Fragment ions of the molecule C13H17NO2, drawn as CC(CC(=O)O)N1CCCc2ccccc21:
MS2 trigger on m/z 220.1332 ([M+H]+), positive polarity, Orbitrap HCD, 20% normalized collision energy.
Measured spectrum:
strong (>30%): 160.112 [C11H14N+] 220.133 [C13H18NO2+]
medium (5-30%): 133.089 [C9H11N+] 134.096 [C9H12N+]
weak (<5%): 176.118
